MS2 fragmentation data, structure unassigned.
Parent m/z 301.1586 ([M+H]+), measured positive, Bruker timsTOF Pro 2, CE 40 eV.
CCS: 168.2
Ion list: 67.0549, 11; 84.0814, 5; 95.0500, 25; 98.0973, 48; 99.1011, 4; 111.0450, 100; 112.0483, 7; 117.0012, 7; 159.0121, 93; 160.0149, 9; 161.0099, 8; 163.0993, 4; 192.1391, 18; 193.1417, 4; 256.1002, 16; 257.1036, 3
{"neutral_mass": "300.1508", "formula": "C14H24N2O3S", "smiles": "CCNCC1CCN(S(=O)(=O)c2cc(C)oc2C)CC1"}
